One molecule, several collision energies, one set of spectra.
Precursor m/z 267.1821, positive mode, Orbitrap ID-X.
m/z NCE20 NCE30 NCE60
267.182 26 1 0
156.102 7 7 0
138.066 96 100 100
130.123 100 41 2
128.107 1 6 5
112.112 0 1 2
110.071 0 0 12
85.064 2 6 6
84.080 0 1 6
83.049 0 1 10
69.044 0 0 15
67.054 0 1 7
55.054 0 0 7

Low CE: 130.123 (C7H16NO+) most intense. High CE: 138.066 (C6H8N3O+) most intense.
- Ionization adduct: [M+H]+
- Which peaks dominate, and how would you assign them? 138.066 C6H8N3O+, 130.123 C7H16NO+, 110.071 C5H8N3+, 83.049 C5H7O+, 69.044 C3H5N2+
- What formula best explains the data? C13H22N4O2
- Give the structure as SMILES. CCN(CC1CCCO1)C(=O)Nc1cc(C)nn1C
- Structure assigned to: 1-(1,3-dimethyl-1H-pyrazol-5-yl)-3-ethyl-3-[(oxolan-2-yl)methyl]urea
